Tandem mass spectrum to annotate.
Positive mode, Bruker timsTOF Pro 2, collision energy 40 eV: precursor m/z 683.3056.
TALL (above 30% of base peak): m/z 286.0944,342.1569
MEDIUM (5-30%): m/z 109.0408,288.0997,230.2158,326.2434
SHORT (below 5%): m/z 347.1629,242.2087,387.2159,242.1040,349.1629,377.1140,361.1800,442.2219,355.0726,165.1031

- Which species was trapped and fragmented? [2M+H]+
- State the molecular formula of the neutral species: C17H19N5O3
- Name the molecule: 1-tert-butyl-5-methyl-N-[3-(5-oxo-4,5-dihydro-1,2,4-oxadiazol-3-yl)phenyl]-1H-pyrazole-3-carboxamide
- SMILES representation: Cc1cc(C(=O)Nc2cccc(-c3noc(=O)[nH]3)c2)nn1C(C)(C)C
